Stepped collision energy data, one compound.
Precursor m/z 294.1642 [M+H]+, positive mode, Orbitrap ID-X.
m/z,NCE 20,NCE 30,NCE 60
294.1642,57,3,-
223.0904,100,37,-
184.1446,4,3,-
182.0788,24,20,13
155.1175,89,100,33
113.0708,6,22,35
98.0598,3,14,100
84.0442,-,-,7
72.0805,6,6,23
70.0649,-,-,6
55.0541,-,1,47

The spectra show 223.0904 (C11H15N2OS+) as the strongest signal at low energy, with 98.0598 (C5H8NO+) taking its place at high energy.
Annotated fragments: 223.0904 C11H15N2OS+; 155.1175 C8H15N2O+; 113.0708 C5H9N2O+; 98.0598 C5H8NO+; 72.0805 C4H10N+; 55.0541 C4H7+. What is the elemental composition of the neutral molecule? C15H23N3OS. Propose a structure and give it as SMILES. c12sccc1CN(C(C)CNC(=O)N1CCCC1)CC2.
